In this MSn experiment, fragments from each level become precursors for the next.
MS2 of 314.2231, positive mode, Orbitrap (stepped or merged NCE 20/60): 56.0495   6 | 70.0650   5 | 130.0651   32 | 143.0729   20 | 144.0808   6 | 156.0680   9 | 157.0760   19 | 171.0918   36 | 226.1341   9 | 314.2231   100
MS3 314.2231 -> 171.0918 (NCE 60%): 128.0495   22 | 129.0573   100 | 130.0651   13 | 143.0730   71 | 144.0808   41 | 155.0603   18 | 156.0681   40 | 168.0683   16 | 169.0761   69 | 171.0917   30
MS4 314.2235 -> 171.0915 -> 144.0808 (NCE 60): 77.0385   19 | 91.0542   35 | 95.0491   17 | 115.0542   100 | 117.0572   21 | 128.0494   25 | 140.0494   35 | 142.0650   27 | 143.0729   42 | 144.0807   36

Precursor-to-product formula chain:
C19H28N3O+ -(C8H17NO)-> C11H11N2+ -(CHN)-> C10H10N+
1. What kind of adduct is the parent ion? [M+H]+
2. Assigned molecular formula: C19H27N3O
3. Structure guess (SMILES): CC(C)(C)C(O)CN1CCN(c2ccnc3ccccc23)CC1
